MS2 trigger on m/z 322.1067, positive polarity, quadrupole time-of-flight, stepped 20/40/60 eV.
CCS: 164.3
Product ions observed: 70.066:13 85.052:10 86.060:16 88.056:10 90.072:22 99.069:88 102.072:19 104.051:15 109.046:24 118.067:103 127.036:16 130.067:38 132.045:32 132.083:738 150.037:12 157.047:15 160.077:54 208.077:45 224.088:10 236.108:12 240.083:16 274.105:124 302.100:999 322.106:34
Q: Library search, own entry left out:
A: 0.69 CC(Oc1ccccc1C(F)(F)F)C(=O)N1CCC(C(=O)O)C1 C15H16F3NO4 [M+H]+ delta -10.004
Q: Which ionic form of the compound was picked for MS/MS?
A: [M+H]+
Q: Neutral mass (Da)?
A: 321.0988
Q: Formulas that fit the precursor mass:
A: C14H15F4NO3 (+1.9 ppm), C13H24NO2PS2 (+2.5 ppm), C8H21Cl2N5O4 (+7.4 ppm); 63 CHNOPSFCl formulas within 10 ppm
Q: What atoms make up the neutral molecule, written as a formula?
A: C14H15F4NO3
Q: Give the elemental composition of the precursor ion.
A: C14H16F4NO3+
Q: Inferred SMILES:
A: O=C(COc1ccccc1C(F)(F)F)N1CCOC(CF)C1
